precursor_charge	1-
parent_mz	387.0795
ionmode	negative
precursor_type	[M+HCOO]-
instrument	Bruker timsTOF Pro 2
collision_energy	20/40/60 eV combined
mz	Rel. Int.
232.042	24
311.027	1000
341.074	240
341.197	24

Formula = C13H18N4O3S2
Fragments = 341.074 C13H17N4O3S2-; 311.027 C11H11N4O3S2-
Neutral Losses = CH2O2 (formic acid from the adduct) to 341.074
Groups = aniline nitrogen, sulfonamide, benzene ring, imidazole
Smiles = Cc1nc(S(=O)(=O)Nc2ccc(N=S(C)(C)=O)cc2)cn1C
